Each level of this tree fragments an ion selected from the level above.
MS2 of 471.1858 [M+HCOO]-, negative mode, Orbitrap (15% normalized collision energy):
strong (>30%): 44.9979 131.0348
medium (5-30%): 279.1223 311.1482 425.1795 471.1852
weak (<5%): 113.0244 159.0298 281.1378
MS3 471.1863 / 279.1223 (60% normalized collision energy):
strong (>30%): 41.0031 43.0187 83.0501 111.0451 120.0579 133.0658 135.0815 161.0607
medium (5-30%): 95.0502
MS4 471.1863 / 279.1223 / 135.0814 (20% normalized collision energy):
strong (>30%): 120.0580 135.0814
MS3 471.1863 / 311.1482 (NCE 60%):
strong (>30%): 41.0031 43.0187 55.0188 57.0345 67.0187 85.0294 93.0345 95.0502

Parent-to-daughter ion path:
C22H31O11-, minus C7H12O6 gives C15H19O5-, minus C6H8O4 gives C9H11O-
C22H31O11-, minus C6H8O5 gives C16H23O6-
Identify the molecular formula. C21H30O9
How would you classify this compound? Prenol lipids / Sesquiterpenoids
Top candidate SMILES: C=C(C(=O)OC1CC2(C)C(O)CCC(C=O)C2C(O)C1C(=C)C(=O)OC)C(O)CO
